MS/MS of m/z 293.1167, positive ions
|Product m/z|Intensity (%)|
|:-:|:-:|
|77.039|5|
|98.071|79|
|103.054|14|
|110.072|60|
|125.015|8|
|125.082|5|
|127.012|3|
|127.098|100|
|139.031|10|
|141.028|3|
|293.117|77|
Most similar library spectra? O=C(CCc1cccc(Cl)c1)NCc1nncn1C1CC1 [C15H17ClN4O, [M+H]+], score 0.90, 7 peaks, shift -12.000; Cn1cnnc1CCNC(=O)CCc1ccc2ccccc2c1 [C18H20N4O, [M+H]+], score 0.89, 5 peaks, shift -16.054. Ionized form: [M+H]+. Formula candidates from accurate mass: C14H17ClN4O (+1.1 ppm), C8H18F2N2O7 (+4.2 ppm), C17H15F3O (+6.6 ppm); 39 CHNOPSFCl formulas within 10 ppm. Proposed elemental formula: C14H17ClN4O. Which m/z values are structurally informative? 125.015 = chlorobenzyl; 77.039 = phenyl. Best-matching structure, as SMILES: Cc1nnc(CNC(=O)CCc2cccc(Cl)c2)n1C. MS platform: Bruker timsTOF Pro 2. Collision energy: stepped 20/40/60 eV. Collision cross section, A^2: 159.6.
